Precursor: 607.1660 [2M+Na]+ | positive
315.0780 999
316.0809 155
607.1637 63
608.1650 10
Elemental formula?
C14H16N2O3S
Which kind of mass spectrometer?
Bruker timsTOF Pro 2
Which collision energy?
20 eV
Collision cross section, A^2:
243.2
